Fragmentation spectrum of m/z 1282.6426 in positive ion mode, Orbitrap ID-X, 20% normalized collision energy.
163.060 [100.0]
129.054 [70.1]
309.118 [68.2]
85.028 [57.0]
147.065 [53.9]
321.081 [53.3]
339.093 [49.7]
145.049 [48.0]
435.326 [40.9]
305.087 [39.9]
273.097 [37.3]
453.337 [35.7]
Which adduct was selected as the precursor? [M+NH4]+. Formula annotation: C60H96O28. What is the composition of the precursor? C60H100NO28+. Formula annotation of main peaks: 309.118 C12H21O9+; 163.060 C6H11O5+; 129.054 C6H9O3+. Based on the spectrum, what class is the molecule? Terpene glycosides. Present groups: carboxylic acid; ester; alcohol; glycoside. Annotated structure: O1C(C)C(OC2OC(C(=O)O)C(O)C(OC3OC(CO)C(O)C(O)C3OC3OC(CO)C(O)C(O)C3O)C2O)C(O)C(O)C1OC1CCC2(C)C(CCC3(C)C2CC=C2C4CC(C)(C)C(OC(C)=O)C(OC(=O)C(C)C)C4(CO)C(O)C(O)C23C)C1(C)C.
